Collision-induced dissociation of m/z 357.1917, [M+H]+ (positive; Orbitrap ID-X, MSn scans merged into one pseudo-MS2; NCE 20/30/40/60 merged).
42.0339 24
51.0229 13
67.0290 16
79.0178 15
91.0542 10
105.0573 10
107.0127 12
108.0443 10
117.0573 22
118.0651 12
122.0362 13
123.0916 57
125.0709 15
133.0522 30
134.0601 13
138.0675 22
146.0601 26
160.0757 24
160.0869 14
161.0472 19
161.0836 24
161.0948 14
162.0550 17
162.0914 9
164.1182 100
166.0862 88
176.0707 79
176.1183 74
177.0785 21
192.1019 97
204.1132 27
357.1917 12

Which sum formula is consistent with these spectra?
C19H24N4O3
Structural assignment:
COc1cc(OC)cc(N2CCC(N(C)c3nc(C)cc(C)n3)C2=O)c1
